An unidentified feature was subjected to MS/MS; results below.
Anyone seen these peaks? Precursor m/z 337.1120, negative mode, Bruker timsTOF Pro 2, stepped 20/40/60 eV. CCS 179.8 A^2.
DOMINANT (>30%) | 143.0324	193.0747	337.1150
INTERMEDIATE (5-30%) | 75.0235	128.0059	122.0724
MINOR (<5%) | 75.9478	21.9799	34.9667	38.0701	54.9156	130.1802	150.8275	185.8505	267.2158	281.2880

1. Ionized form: [M-H]-
2. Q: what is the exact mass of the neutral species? 338.1190
3. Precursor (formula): C15H15F2N4O3-
4. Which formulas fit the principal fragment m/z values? 143.0324 C7H5F2O-; 122.0724 C6H8N3-
5. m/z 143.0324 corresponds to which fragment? C7H5F2O-
6. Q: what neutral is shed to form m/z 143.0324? C8H10N4O2
7. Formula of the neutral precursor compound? C15H16F2N4O3
8. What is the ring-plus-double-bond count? 9
9. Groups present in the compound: amide, methoxy, benzene ring, aryl fluoride
10. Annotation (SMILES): COc1ccc(F)c(C(=O)NCC2CCOC2c2ncn[nH]2)c1F
